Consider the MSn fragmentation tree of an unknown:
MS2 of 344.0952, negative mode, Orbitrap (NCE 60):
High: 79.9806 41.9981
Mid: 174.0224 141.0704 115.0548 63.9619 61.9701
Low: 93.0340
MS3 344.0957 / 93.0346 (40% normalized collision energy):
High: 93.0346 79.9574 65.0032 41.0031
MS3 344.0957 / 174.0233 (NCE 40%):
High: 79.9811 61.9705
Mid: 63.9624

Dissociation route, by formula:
C18H18NO4S-, minus C12H13NO3S gives C6H5O-
C18H18NO4S-, minus C12H10O gives C6H8NO3S-
Question: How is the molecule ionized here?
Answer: [M-H]-
Question: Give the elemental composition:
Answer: C18H19NO4S
Question: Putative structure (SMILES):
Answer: N(C(=O)C1CC12CCc1ccccc12)S(=O)(=O)c1cc(C)oc1C
